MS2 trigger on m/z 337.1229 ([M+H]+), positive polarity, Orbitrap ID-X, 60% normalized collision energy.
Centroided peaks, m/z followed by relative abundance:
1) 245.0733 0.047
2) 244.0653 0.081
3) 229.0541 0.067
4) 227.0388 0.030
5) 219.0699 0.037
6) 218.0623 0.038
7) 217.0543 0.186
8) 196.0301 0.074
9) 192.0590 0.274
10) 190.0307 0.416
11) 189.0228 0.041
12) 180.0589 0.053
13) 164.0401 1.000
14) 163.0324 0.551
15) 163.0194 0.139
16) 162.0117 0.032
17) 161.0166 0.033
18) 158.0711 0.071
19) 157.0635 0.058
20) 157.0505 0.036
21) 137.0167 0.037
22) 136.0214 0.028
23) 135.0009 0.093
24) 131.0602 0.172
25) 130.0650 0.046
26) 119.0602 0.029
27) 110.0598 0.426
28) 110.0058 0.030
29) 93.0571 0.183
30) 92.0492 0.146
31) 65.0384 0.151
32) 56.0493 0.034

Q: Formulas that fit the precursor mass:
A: C17H16N6S (-0.3 ppm), C19H19F3S (-1.0 ppm), C12H19F2N4O3P (-2.0 ppm), C16H26ClFS2 (+2.3 ppm), C11H18ClF5N4 (+4.8 ppm); 37 CHNOPSFCl formulas within 5 ppm
Q: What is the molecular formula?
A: C17H16N6S
Q: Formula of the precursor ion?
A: C17H17N6S+
Q: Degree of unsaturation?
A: 13
Q: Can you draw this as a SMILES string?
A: CCc1nc(Nc2cnn(Cc3ccccn3)c2)c2ccsc2n1
